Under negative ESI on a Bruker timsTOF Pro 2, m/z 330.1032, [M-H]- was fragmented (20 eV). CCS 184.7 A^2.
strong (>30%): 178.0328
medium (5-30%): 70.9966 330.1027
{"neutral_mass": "331.1103", "formula": "C15H17N5O2S", "fragments": "178.0328 C9H8NOS-", "smiles": "CCn1cnnc1CNC(=O)c1sc(-c2ccc(C)o2)nc1C"}
